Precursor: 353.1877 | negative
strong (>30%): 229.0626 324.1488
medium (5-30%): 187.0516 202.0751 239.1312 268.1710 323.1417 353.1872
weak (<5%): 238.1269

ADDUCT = [M-H]-
CANDIDATE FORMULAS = C18H27FN2O4 (-1.4 ppm), C21H26N2O3 (+1.8 ppm), C12H31N6O2PS (-4.8 ppm), C19H23FN6 (-5.2 ppm); 46 CHNOPSFCl formulas within 10 ppm
FORMULA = C21H26N2O3
FRAGMENTS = 324.1488 C19H20N2O3-, 323.1417 C19H19N2O3-, 268.1710 C18H22NO-, 229.0626 C12H9N2O3-, 202.0751 C11H10N2O2-
SMILES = CCC1(c2ccc(NC(=O)C3C4CCCCC43)cc2)CCC(=O)NC1=O
INSTRUMENT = Bruker timsTOF Pro 2
COLLISION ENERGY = 40 eV
CCS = 200.6
